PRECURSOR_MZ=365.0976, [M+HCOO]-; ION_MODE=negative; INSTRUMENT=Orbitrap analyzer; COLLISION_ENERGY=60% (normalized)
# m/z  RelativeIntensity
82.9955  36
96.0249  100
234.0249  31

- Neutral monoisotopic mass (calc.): 320.0995
- Formulas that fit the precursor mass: C16H17FN2O2S (-0.2 ppm), C15H19ClF2O3 (+1.0 ppm), C13H21ClF4S (+1.7 ppm), C16H14F6 (-1.8 ppm); 33 CHNOPSFCl formulas within 5 ppm
- Formula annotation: C16H17FN2O2S
- Can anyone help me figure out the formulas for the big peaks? 96.0249 C5H3FN-; 82.9955 C4H3S-
- Enter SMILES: O=C(NC(c1cccs1)C1CCOCC1)c1cncc(F)c1
